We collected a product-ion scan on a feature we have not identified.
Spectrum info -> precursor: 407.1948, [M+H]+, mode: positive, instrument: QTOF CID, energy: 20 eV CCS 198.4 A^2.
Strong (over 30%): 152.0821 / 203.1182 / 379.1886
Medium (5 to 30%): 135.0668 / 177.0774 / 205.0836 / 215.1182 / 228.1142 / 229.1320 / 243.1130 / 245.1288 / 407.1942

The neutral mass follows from [M+H]+ as 407.1948 - 1.0073 = 406.1875 Da.
There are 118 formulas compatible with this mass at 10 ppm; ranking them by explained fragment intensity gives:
C15H25F3N8S +0.1 ppm, 100%
C17H23FN8O3 -0.5 ppm, 100%
C18H27N6O3P -1.7 ppm, 100%
C22H25F3N2O2 +1.8 ppm, 100%
C20H22N8O2 +2.3 ppm, 100%
Fragment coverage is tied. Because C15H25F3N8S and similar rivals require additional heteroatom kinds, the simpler C20H22N8O2 is chosen (+2.3 ppm; RDBE 14).
Main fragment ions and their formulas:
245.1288 C14H17N2O2+, loss of C6H6N6
229.1320 C14H17N2O+, loss of C6H6N6O
215.1182 C13H15N2O+, loss of C7H8N6O
205.0836 C8H9N6O+, loss of C12H14N2O
203.1182 C12H15N2O+, loss of C8H8N6O
Compound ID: 3-[1-(3-methoxyphenyl)-3,5-dimethyl-1H-pyrazol-4-yl]-4-{[1,2,3,4]tetrazolo[1,5-a]pyrazin-8-yl}morpholine; molecular formula C20H22N8O2; SMILES COc1cccc(-n2nc(C)c(C3COCCN3c3nccn4nnnc34)c2C)c1
